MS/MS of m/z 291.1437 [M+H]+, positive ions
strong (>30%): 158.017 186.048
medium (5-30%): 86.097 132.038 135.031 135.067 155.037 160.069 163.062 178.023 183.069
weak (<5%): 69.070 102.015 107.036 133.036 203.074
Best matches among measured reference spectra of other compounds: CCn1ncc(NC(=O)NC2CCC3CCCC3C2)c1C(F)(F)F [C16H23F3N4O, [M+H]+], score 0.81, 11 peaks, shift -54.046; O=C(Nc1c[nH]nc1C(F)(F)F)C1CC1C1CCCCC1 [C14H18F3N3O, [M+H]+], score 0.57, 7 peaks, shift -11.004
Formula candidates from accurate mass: C11H22ClF3N2O (-2.9 ppm), C12H17F3N4O (+3.4 ppm), C14H18N4O3 (-5.1 ppm), C17H22O2S (+8.2 ppm); 21 CHNOPSFCl formulas within 10 ppm
What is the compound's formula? C12H17F3N4O
Exercise: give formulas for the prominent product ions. 186.048 C7H6F2N3O+; 158.017 C5H2F2N3O+; 86.097 C5H12N+
Which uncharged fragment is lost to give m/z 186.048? C5H12FN
Output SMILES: CCn1ncc(NC(=O)NC(C)C2CC2)c1C(F)(F)F
MS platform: Bruker timsTOF Pro 2
Energy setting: 40 eV
Collision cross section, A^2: 160.0
